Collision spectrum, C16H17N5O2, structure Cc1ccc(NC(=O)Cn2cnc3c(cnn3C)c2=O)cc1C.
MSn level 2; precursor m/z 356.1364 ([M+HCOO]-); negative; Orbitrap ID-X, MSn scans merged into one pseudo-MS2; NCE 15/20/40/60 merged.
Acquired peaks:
149.0467 100
310.1311 77
163.0625 54
79.0301 10
106.0410 4
41.9983 3
134.0234 3
64.0066 3
108.0566 3
65.9984 2
